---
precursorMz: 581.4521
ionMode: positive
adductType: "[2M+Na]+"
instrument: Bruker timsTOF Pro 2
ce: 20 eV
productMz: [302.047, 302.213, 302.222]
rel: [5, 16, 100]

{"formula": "C16H29N3O", "precursor_ion": "C32H58N6NaO2+"}
